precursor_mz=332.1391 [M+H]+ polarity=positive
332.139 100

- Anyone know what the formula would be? C20H17N3O2
- Formula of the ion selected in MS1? C20H18N3O2+
- Which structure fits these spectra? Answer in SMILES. Cc1cc(NC(=O)c2ccncc2)ccc1NC(=O)c1ccccc1
- Instrument: Orbitrap ID-X
- Which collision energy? 20% (normalized)
